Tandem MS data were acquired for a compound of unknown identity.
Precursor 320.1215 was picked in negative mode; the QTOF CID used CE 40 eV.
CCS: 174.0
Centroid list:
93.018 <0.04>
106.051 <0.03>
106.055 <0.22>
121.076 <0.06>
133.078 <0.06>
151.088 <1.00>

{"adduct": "[M-H]-", "neutral_mass": "321.1289", "formula": "C16H17F2N3O2", "smiles": "c1(F)ccc(F)cc1CNC(=O)C1CCCOC1c1cn[nH]c1", "name": "(2R,3R)-N-[(2,5-difluorophenyl)methyl]-2-(1H-pyrazol-4-yl)oxane-3-carboxamide"}
